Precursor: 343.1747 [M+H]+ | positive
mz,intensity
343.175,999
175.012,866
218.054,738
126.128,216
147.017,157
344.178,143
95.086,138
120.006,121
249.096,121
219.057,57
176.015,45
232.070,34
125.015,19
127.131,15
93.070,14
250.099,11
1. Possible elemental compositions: C16H21F3N4O (+2.0 ppm), C19H20F2N4 (+5.3 ppm), C10H24ClFN8O2 (-6.0 ppm), C9H18F4N10 (+6.5 ppm), C16H27N2O4P (-10.0 ppm); 49 CHNOPSFCl formulas within 10 ppm
2. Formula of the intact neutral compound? C16H21F3N4O
3. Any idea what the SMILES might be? CN1CCN(C(=O)c2cnc(C(F)(F)F)nc2)C2(CCCCC2)C1
4. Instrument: Bruker timsTOF Pro 2
5. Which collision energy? 20/40/60 eV combined
6. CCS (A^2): 182.0
